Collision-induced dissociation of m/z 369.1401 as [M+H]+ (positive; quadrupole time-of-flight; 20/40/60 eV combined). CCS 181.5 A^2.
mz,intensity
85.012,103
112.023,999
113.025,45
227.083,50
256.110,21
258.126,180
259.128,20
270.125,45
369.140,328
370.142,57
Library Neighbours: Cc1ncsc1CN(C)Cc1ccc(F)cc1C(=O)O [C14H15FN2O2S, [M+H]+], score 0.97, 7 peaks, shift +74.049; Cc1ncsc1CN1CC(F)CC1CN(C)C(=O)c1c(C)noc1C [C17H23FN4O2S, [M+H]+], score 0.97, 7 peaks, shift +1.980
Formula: C16H21FN4O3S
Fragments: 270.125 C12H17FN3O3+, 258.126 C11H17FN3O3+, 227.083 C10H12FN2O3+
Smiles: COc1cc(C(=O)N(C)CC2CC(F)CN2Cc2scnc2C)on1
